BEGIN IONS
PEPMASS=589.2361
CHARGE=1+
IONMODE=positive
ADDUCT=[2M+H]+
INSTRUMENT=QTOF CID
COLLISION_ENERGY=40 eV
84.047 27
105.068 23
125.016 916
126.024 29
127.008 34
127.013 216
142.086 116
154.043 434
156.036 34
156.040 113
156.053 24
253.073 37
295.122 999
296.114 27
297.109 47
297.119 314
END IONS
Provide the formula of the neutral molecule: C15H19ClN2O2. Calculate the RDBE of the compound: 7. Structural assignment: CC(C)NC(=O)C1CC(=O)N(Cc2ccccc2Cl)C1.
